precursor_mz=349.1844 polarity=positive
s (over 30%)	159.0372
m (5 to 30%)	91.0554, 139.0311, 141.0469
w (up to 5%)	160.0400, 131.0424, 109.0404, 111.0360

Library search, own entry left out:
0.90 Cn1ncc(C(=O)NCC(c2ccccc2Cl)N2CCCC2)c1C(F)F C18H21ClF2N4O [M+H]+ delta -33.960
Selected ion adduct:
[M+H]+
Candidate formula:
C18H22F2N4O
Identify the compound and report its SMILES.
CC1CN(Cc2ccccc2)CCN1C(=O)c1cnn(C)c1C(F)F
Compound:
(2R)-4-benzyl-1-[5-(difluoromethyl)-1-methyl-1H-pyrazole-4-carbonyl]-2-methylpiperazine
MS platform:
Bruker timsTOF Pro 2
Energy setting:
60 eV
CCS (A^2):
182.6
